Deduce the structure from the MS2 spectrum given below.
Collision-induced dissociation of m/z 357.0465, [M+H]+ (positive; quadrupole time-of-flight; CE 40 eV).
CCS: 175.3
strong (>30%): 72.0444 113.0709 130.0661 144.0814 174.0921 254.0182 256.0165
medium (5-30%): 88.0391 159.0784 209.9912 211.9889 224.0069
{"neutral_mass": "356.0372", "formula": "C14H17BrN2O4", "groups": "carboxylic acid, amide, tertiary amine, benzene ring, morpholine, aryl bromide", "smiles": "c1(C2CN(CC(=O)NCC(=O)O)CCO2)ccccc1Br"}
